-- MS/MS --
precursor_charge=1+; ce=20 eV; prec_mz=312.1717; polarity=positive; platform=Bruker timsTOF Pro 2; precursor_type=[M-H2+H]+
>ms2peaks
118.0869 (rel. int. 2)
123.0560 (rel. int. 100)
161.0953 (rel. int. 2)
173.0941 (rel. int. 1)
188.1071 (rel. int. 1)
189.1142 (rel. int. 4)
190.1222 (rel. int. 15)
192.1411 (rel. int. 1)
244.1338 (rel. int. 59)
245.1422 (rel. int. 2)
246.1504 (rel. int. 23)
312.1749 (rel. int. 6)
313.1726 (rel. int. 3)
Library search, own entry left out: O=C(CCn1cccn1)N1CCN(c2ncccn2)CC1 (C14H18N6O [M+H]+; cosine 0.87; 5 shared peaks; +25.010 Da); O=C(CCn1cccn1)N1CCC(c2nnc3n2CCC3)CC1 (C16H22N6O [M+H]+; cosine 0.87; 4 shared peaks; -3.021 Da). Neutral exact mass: 313.1790. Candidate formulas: C8H24FN9OS (-2.5 ppm), C9H25FN7O2P (+3.0 ppm), C18H23N3O2 (+3.3 ppm), C15H27N3O2S (-7.4 ppm); 26 CHNOPSFCl formulas within 10 ppm. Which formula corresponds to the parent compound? C18H23N3O2. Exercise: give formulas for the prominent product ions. 246.1504 C15H20NO2+, 244.1338 C15H18NO2+, 123.0560 C6H7N2O+. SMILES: COc1ccc2c(c1)C(C)CN(C(=O)CCn1cccn1)CC2.
